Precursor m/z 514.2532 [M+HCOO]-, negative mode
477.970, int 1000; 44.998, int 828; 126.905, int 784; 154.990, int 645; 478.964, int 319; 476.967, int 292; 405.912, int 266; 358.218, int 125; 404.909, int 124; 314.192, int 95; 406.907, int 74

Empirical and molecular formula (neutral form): C24H34F3N3O3. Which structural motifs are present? amide, methoxy, secondary amine, pyridine, trifluoromethyl. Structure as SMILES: COC1COCCC1NC1CCC(C(=O)N2CCc3ncc(C(F)(F)F)cc3C2)(C(C)C)C1. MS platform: Orbitrap ID-X. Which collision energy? NCE 15/20/60 merged.
